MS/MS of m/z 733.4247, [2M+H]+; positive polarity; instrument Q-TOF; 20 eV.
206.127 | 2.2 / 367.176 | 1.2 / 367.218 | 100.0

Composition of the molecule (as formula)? C18H30N4O2S
Name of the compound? N-[5-cyclopropyl-1-(2-methylpropyl)-1H-pyrazol-4-yl]-7,7-dimethyl-1-oxo-1lambda4,4-thiazepane-4-carboxamide
What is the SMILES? C1(C)(C)CCN(C(=O)Nc2cnn(CC(C)C)c2C2CC2)CCS1=O
